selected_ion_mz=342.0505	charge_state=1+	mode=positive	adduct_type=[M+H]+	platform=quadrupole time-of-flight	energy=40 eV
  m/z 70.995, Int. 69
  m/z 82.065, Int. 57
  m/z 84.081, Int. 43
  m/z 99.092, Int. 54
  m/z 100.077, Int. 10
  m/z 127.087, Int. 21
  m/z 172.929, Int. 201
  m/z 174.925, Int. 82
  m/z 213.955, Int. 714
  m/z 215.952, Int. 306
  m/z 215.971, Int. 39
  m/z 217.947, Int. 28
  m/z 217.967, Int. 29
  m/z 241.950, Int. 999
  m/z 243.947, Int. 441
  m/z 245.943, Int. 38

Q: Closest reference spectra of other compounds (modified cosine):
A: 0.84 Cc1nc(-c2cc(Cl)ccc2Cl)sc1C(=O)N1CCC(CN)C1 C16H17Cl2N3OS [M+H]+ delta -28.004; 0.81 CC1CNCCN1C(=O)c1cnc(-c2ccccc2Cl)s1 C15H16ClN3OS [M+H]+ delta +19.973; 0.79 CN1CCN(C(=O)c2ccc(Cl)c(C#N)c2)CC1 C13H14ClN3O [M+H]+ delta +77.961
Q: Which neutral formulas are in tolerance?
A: C17H9F2N3OS (-0.6 ppm), C14H16ClN3OS2 (+2.6 ppm), C10H13ClF5NO4 (-6.2 ppm), C7H12F4N3O6P (+9.5 ppm); 108 CHNOPSFCl formulas within 10 ppm
Q: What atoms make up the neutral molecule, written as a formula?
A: C14H16ClN3OS2
Q: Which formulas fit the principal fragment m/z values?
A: 241.950 C9H5ClNOS2+, 215.971 C8H7ClNS2+, 213.955 C8H5ClNS2+, 99.092 C5H11N2+, 84.081 C5H10N+, 82.065 C5H8N+
Q: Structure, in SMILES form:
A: Cc1nc(-c2ccc(Cl)s2)sc1C(=O)N1CCCC(N)C1
